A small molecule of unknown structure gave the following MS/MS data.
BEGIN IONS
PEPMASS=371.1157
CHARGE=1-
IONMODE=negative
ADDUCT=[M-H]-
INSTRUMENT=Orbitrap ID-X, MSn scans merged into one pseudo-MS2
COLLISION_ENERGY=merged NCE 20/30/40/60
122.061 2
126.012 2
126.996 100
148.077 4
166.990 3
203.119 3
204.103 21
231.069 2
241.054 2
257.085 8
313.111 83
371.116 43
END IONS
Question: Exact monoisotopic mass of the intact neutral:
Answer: 372.1241
Question: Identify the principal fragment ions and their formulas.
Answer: 313.111 C18H18ClN2O-; 257.085 C15H14ClN2-; 204.103 C12H14NO2-; 203.119 C12H15N2O-; 148.077 C9H10NO-; 126.996 C6H4ClO-
Question: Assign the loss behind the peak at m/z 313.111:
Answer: C2H2O2
Question: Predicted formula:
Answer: C20H21ClN2O3
Question: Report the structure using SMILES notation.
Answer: c1c(NC(=O)COc2ccc(Cl)cc2)ccc(C)c1N1CCCCC1=O
